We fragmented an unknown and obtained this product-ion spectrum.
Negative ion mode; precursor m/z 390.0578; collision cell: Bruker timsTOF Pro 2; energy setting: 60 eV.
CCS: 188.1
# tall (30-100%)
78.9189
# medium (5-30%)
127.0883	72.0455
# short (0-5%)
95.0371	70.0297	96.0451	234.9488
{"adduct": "[M-H]-", "formula": "C16H18BrN5O2", "groups": "amide; urea; benzene ring; pyrazole; aryl bromide", "smiles": "CN(C(=O)Nc1cnn(-c2ccccc2Br)c1)C1CC(C(N)=O)C1"}
